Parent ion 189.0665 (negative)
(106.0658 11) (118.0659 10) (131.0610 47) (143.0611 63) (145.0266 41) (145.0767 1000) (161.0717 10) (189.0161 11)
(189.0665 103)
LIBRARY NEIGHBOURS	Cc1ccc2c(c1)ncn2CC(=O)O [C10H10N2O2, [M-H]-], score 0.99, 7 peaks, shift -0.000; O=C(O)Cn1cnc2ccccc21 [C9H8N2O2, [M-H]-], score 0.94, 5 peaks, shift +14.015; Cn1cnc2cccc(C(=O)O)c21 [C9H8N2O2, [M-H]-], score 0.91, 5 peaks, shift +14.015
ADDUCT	[M-H]-
FORMULA	C10H10N2O2
GROUPS	carboxylic acid, benzene ring, imidazole
SMILES	Cc1ccc2ncn(CC(=O)O)c2c1
NAME	2-(6-methyl-1H-1,3-benzodiazol-1-yl)acetic acid
INSTRUMENT	Orbitrap ID-X
COLLISION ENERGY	20% (normalized)
